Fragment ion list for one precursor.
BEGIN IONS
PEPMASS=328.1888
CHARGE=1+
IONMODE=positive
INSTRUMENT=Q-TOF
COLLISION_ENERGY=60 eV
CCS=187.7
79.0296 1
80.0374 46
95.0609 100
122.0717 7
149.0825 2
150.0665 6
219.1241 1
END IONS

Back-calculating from [M+H]+, 328.1888 - 1.0073 yields a neutral mass of 327.1815 Da.
31 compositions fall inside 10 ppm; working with C16H21N7O (+2.3 ppm; RDBE 10).
What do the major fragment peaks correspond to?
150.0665 C7H8N3O+, loss of C9H14N4
122.0717 C6H8N3+, loss of C10H14N4O
95.0609 C5H7N2+, loss of C11H15N5O
80.0374 C4H4N2+, loss of C12H18N5O
Substructure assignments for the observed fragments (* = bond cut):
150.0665 *C(=O)c1cnc(N(C)C)cn1
122.0717 *c1cnc(N(C)C)cn1
95.0609 *c1ccnc(C)n1
Taken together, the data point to N,N-dimethyl-5-[4-(2-methylpyrimidin-4-yl)piperazine-1-carbonyl]pyrazin-2-amine (C16H21N7O; Cc1nccc(N2CCN(C(=O)c3cnc(N(C)C)cn3)CC2)n1).
